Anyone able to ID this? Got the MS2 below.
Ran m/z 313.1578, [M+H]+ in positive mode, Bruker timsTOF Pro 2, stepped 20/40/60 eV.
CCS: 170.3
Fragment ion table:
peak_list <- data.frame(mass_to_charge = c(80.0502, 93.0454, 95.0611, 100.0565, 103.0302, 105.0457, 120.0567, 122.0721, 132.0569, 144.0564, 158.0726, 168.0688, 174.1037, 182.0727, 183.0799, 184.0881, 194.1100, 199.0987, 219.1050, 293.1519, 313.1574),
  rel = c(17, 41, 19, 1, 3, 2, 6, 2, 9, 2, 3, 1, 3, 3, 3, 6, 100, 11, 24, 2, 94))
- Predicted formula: C16H17FN6
- Notes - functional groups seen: tertiary amine, aniline nitrogen, nitrile, pyridine, pyrrolidine, pyrimidine
- Tentative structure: N#Cc1cccnc1NCC1CC(F)CN1Cc1cncnc1
